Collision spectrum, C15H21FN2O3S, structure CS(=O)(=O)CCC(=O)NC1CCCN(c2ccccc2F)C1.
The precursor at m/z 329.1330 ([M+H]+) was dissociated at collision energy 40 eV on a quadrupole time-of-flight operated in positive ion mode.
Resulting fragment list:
84.0818 <7>; 122.0408 <12>; 124.0563 <7>; 136.0563 <6>; 138.0919 <29>; 150.0722 <14>; 176.0876 <5>; 178.1034 <100>
